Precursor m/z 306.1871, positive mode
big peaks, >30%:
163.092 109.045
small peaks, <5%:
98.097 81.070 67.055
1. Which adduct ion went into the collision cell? [M+H]+
2. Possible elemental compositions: C11H24FN7S (+0.1 ppm), C18H24FNO2 (+2.3 ppm), C13H27N3O3S (+8.2 ppm); 13 CHNOPSFCl formulas within 10 ppm
3. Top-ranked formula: C18H24FNO2
4. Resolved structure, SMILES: O=C(NCC1CCCC1O)C1(c2cccc(F)c2)CCCC1
5. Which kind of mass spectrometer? Bruker timsTOF Pro 2
6. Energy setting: 40 eV
7. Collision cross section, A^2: 173.1
